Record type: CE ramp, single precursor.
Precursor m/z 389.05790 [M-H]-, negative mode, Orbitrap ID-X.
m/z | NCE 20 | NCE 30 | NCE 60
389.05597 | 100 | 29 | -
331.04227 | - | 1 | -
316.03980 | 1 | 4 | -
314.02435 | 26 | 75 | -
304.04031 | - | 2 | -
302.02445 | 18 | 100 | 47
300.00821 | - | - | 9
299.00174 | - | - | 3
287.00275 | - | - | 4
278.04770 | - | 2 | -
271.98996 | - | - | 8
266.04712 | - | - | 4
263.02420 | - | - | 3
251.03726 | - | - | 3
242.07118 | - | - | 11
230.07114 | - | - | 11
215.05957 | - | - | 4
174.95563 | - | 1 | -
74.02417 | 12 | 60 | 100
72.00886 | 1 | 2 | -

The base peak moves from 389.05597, C18H15Cl2N4O2-, at the lowest energy to 74.02417, C2H4NO2-, at the highest.
What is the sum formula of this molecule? C18H16Cl2N4O2. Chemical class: Organoheterocyclic compounds > Indoles and derivatives > Indoles. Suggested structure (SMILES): c1(-c2ccc(N)nc2)cc(Cl)c(Cl)c2[nH]c3c(c12)CN(C(=O)CO)CC3.
